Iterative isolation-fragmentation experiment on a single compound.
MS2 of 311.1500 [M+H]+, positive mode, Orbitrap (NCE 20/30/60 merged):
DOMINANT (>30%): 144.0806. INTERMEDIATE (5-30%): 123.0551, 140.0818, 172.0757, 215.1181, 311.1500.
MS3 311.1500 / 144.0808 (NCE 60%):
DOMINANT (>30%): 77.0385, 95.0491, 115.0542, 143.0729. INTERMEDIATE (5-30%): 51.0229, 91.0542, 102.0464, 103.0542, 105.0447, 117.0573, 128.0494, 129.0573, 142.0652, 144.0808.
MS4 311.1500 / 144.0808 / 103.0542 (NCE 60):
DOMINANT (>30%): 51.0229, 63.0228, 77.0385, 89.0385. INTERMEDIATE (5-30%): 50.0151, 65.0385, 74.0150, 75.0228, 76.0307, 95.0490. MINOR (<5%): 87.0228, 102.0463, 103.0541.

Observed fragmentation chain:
C17H19N4O2+, minus C7H9N3O2 gives C10H10N+, minus C2H3N gives C8H7+
1. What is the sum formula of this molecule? C17H18N4O2
2. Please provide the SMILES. Cn1cc(CC(=O)NCCn2ncccc2=O)c2ccccc21
